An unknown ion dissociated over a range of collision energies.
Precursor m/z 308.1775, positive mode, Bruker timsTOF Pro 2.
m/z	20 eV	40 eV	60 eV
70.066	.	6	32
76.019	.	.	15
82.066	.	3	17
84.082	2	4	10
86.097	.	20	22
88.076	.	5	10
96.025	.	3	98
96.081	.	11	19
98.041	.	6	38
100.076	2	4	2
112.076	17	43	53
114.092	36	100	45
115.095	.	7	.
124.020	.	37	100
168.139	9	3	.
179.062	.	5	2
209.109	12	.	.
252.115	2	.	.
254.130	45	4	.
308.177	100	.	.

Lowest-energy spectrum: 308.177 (C16H23FN3O2+) on top. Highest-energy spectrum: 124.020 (C6H3FNO+) on top.
ADDUCT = [M+H]+
FORMULA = C16H22FN3O2
SMILES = CN1CCOC(CN(CC2CC2)C(=O)c2ccncc2F)C1
